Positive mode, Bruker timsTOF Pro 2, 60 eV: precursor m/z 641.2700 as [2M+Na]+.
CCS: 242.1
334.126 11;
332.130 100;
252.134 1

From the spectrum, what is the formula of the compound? C16H23NO3S
Peak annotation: 332.130 C16H23NNaO3S+
Report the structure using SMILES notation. CC1(c2ccccc2)CCCN(C(=O)CCS(C)(=O)=O)C1
